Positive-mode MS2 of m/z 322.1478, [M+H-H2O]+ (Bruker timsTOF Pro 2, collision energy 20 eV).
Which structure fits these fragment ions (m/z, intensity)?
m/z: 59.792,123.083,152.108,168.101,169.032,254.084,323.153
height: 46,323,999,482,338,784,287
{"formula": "C17H25NO4S", "smiles": "Cc1ccc(S(=O)(=O)N2CCOCC2C2CCCC2O)c(C)c1", "name": "2-[4-(2,4-dimethylbenzenesulfonyl)morpholin-3-yl]cyclopentan-1-ol"}
